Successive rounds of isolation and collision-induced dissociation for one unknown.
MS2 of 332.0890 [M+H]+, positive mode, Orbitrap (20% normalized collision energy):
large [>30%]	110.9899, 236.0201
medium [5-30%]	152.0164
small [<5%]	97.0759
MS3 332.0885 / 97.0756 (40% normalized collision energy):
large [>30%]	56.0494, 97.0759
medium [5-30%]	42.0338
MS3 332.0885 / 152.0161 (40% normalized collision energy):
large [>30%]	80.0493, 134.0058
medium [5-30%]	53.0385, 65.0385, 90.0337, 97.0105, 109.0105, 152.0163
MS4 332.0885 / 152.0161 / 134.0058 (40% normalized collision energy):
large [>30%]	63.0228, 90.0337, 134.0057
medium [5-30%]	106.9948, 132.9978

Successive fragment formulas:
C16H18N3OS2+, minus C11H9NOS2 gives C5H9N2+
C16H18N3OS2+, minus C9H12N2S gives C7H6NOS+, minus H2O gives C7H4NS+
{"formula": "C16H17N3OS2", "smiles": "Cc1cc(C)n(C(CNC(=O)c2cccs2)c2cccs2)n1"}
